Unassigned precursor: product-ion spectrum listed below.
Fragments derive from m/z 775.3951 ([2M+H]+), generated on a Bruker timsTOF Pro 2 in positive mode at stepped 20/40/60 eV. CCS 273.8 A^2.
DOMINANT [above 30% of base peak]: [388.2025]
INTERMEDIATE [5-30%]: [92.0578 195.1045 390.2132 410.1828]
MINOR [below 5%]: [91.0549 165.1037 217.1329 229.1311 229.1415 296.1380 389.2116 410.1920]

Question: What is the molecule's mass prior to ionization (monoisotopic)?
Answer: 387.1947
Question: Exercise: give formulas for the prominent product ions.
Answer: 388.2025 C24H26N3O2+; 195.1045 C14H13N+; 91.0549 C7H7+
Question: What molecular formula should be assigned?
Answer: C24H25N3O2
Question: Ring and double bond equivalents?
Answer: 14
Question: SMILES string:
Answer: O=C(NC1CC1c1ccccc1)C1CCOC1c1cnn(Cc2ccccc2)c1
